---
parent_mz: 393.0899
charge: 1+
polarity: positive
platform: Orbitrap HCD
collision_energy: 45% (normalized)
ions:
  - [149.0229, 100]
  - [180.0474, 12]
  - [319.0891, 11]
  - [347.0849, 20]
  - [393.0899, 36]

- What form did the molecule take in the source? [M+H]+
- Candidate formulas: C13H12N8O7 (-0.7 ppm), C21H16N2O4S (-1.2 ppm), C18H17FN2O5S (-4.1 ppm); 102 CHNOPSFCl formulas within 5 ppm
- What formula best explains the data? C21H16N2O4S
- Mass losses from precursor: CH2O2 (formic acid (or H2O + CO)) to 347.0849
- how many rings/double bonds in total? 15
- What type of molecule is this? Organoheterocyclic compounds > Thienopyrimidines
- Identify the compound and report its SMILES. O=C(O)c1cccc(-c2ccc(-c3nc4sc5c(c4c(=O)[nH]3)CCCC5)o2)c1
